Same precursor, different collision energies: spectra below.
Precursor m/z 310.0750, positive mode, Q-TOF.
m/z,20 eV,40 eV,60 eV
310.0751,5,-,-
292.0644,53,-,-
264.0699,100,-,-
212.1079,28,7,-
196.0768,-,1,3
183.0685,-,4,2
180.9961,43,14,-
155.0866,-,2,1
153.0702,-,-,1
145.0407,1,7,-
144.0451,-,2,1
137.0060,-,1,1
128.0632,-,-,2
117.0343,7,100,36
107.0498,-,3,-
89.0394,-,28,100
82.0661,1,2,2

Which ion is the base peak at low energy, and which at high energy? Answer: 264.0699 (C13H14NO3S+) and 89.0394 (C7H5+), respectively.
Question: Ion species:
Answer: [M+H]+
Question: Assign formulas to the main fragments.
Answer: 292.0644 C14H14NO4S+; 264.0699 C13H14NO3S+; 180.9961 C8H5O3S+; 117.0343 C8H5O+; 89.0394 C7H5+
Question: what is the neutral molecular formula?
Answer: C14H15NO5S
Question: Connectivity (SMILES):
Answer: CC1CN(S(=O)(=O)c2cccc3ccoc23)CC1C(=O)O
